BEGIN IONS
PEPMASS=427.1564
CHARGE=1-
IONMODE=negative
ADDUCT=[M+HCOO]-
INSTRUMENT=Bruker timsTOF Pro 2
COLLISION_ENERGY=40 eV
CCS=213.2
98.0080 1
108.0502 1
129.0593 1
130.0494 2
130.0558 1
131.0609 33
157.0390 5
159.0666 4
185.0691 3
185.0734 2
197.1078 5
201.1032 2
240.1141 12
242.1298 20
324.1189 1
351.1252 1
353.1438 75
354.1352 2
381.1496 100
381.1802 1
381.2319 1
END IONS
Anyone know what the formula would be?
C19H22N6OS
Deduced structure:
c1ccc(-n2ccnn2)cc1NC(=O)C1CCN(Cc2csc(C)n2)CC1
